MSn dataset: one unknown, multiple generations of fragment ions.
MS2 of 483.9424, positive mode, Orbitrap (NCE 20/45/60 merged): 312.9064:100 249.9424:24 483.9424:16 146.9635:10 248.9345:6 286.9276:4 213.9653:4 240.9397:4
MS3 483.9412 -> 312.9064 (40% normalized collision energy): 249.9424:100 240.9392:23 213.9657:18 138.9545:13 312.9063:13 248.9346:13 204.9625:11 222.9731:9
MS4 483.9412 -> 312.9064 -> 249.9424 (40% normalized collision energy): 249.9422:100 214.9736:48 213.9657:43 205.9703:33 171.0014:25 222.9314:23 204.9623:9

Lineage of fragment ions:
C18H12Cl2N3O3S3+ -(C7H9NO2S)-> C11H3Cl2N2OS2+ -(CClO)-> C10H3ClN2S2+
adduct	[M+H]+
formula	C18H11Cl2N3O3S3
smiles	c1(C#N)cc(C(=O)Nc2ccc(S(C)(=O)=O)cc2)sc1Sc1c(Cl)cncc1Cl
